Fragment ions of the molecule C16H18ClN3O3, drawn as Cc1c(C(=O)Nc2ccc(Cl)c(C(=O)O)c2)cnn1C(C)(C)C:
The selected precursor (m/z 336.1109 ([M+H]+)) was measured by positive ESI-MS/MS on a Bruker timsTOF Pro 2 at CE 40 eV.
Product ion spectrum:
strong (>30%): 109.040 [C5H5N2O+]
medium (5-30%): 154.007 262.037 [C12H9ClN3O2+] 262.043
weak (<5%): 234.045 [C11H9ClN3O+]
